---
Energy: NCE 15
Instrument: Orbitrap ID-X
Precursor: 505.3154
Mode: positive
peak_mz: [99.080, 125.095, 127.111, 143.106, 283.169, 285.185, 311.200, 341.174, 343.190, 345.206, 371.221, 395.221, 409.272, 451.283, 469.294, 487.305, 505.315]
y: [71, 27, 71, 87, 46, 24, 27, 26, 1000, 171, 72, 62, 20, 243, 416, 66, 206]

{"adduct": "[M+H-H2O]+", "formula": "C29H46O8", "smiles": "CC(=O)OC1CC2(C)C(CC1O)C(=O)C=C1C2CCC2(C)C(C(C)(O)C(O)CCC(C)(C)O)CCC12O", "name": "2-O-Acetyl-20-hydroxyecdysone", "main_family": "Asteraceae"}
